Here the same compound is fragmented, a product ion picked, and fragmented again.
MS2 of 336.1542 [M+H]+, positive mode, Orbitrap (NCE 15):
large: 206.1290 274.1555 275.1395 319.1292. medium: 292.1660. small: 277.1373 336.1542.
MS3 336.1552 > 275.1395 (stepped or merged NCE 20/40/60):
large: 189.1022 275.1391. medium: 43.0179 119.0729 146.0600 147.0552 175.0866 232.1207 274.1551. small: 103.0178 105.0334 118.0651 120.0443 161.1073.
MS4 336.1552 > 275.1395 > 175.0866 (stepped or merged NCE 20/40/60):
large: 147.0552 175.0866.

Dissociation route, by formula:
C16H22N3O5+ -(CH3NO2)-> C15H19N2O3+ -(C5H8O2)-> C10H11N2O+
- So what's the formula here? C16H21N3O5
- Candidate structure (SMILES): COC(C)(C(=O)O)C(=O)N1CCN(c2ccc(C(N)=O)cc2)CC1
